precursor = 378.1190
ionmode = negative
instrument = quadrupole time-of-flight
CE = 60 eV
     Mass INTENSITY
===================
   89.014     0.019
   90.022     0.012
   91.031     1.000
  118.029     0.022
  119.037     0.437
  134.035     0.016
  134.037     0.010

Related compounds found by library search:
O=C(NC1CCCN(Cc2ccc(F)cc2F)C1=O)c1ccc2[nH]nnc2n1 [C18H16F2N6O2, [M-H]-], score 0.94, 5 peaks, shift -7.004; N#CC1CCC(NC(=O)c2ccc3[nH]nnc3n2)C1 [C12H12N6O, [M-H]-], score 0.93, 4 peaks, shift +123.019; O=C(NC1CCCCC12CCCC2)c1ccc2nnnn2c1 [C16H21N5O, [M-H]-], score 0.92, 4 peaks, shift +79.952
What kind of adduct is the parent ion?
[M-H]-
Suggest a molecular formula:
C17H16F3N5O2
Q: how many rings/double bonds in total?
11
Proposed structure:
O=C(NCC(CO)Cc1ccc(C(F)(F)F)cc1)c1ccc2[nH]nnc2n1
